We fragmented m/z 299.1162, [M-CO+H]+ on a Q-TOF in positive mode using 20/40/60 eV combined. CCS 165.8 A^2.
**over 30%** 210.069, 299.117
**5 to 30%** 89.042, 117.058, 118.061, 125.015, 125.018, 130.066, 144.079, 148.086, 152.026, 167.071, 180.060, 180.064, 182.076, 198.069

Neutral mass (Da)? 326.1033. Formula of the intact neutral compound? C15H19ClN2O4. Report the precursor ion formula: C14H20ClN2O3+. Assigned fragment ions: 210.069 C11H13ClNO+, 198.069 C10H13ClNO+, 180.060 C10H11ClN+. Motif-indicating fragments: 125.015 = chlorobenzyl. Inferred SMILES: CC(C(=O)O)C(=O)NCc1cc(Cl)ccc1N1CCOCC1.
